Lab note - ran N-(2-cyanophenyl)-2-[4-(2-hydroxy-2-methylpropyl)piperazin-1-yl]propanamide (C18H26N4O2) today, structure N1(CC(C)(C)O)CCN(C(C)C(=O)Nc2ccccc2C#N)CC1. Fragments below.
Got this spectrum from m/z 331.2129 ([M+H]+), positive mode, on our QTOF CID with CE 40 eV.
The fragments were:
97.076:100[C5H9N2+] 140.131:48[C8H16N2+] 167.155:44[C10H19N2+] 185.165:38[C10H21N2O+] 111.092:34[C6H11N2+] 84.081:21[C5H10N+] 112.099:17[C6H12N2+] 98.096:14[C6H12N+] 156.126:13[C8H16N2O+] 313.202:8[C18H25N4O+]
CCS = 180.3
